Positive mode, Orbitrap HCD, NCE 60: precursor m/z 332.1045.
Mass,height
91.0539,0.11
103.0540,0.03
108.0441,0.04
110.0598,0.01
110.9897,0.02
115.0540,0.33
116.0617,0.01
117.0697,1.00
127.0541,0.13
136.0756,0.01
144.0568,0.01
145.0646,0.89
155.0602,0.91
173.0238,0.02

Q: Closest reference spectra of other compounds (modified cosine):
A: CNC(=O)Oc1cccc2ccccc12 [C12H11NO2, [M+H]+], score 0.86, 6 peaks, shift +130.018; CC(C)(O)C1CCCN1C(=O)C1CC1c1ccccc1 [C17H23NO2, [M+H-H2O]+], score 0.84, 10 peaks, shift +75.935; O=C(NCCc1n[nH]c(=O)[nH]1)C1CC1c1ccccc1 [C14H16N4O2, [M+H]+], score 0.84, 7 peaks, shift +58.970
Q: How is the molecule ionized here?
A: [M+H]+
Q: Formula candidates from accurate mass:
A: C9H14FN9O2S (-0.9 ppm), C18H18ClNO3 (-0.9 ppm), C9H20ClFN5O3P (-1.2 ppm), C11H17F4N3O2S (-1.6 ppm), C13H27Cl2NS2 (+3.1 ppm); 33 CHNOPSFCl formulas within 5 ppm
Q: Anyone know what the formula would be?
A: C18H18ClNO3
Q: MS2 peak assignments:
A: 145.0646 C10H9O+, 117.0697 C9H9+, 115.0540 C9H7+
Q: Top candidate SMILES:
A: COc1cc(NC(=O)C2CC2c2ccccc2)c(OC)cc1Cl
Q: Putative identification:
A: N-(4-chloro-2,5-dimethoxyphenyl)-2-phenylcyclopropanecarboxamide
